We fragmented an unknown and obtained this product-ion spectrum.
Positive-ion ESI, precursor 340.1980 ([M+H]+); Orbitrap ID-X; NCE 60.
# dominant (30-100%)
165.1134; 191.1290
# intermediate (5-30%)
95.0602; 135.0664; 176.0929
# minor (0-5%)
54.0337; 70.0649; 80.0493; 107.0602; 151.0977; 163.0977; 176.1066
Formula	C16H21N9
Smiles	c1(N(C)C)cc(N2CCN(c3ccc4nnc(C)n4n3)CC2)ncn1
